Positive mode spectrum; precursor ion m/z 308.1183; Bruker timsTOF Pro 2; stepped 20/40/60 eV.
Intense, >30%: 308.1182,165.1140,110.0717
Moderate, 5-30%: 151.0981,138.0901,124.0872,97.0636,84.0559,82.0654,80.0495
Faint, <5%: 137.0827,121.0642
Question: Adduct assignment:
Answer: [M+H]+
Question: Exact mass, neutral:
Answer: 307.1103
Question: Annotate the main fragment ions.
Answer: 165.1140 C8H13N4+, 110.0717 C5H8N3+, 82.0654 C5H8N+
Question: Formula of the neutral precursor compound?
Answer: C13H17N5O2S
Question: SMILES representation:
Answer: Cc1nc(C2CCN(S(=O)(=O)c3cccnc3)CC2)n[nH]1
